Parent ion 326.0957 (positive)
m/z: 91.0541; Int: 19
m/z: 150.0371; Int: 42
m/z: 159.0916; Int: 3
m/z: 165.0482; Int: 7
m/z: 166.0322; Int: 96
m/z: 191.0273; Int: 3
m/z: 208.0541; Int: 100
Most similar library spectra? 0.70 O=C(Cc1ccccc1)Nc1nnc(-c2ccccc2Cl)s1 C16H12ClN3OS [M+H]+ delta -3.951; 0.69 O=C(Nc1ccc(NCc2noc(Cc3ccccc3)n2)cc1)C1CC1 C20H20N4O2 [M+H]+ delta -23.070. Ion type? [M+H]+. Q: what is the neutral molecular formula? C17H15N3O2S. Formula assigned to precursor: C17H16N3O2S+. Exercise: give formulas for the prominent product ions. 208.0541 C9H10N3OS+, 191.0273 C9H7N2OS+, 165.0482 C8H9N2S+, 91.0541 C7H7+. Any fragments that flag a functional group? 91.0541 = benzyl/tropylium. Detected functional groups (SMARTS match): amide, thioether, benzene ring. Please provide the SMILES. c1cccc(-c2nnc(NC(=O)Cc3ccccc3)o2)c1SC. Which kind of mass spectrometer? Orbitrap ID-X. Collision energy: NCE 30%.
